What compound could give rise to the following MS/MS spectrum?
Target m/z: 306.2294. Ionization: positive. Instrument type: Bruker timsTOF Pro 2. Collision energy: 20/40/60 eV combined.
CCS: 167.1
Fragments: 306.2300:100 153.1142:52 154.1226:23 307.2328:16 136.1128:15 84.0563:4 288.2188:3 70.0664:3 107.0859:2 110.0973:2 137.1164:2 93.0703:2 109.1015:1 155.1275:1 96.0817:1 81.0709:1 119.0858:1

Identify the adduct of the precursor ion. [M+H]+
So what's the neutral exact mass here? 305.2216
Which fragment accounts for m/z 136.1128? C9H14N+
MolecularFormula: C16H27N5O
Total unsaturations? 6
Resolved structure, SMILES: CC(CC(=O)Nc1ccn(C2CCNC2)n1)C1CCNCC1
Identity: 3-(piperidin-4-yl)-N-[1-(pyrrolidin-3-yl)-1H-pyrazol-3-yl]butanamide
